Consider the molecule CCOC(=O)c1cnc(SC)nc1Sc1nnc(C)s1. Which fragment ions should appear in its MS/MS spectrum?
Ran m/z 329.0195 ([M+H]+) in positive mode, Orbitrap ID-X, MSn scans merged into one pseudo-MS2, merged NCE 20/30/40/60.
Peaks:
225.0441 999
282.9775 982 C9H7N4OS3+
86.0058 410
329.0192 368 C11H13N4O2S3+
207.0336 280
138.0120 202
184.0175 153
166.0070 130
120.0191 121
212.0488 115
70.9823 95
150.9834 90
58.9949 85
159.0222 75
141.0116 67 C5H5N2OS+
253.0751 58
99.0010 49 C3H3N2S+
96.9854 49 C3HN2S+
113.0167 48
97.9932 48 C3H2N2S+
